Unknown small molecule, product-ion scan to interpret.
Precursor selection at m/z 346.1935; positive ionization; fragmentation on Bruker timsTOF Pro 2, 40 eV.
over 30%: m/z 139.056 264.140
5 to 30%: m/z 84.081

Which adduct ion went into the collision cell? [M+H]+. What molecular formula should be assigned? C19H24FN3O2. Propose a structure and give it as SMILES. COc1ccc(CCC(=O)N2CCCC2Cn2cc(C)cn2)cc1F.
